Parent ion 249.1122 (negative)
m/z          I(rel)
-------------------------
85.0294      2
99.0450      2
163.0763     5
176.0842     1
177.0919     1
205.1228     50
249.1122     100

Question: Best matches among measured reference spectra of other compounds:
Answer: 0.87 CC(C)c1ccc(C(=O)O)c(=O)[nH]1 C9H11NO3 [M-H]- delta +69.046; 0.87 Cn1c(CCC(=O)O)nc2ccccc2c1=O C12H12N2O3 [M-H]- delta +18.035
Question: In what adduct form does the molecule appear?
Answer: [M-H]-
Question: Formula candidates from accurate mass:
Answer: C8H19N4O3P (0.0 ppm), C12H20F2OS (-3.3 ppm), C14H18O4 (-4.1 ppm); 6 CHNOPSFCl formulas within 5 ppm
Question: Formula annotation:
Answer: C14H18O4
Question: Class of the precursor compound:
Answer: 1-benzopyrans
Question: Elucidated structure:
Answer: Cc1c(C)c2c(c(C)c1O)CCC(C)(C(=O)O)O2
Question: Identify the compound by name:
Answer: Trolox
Question: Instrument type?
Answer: Orbitrap ID-X
Question: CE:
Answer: NCE 20
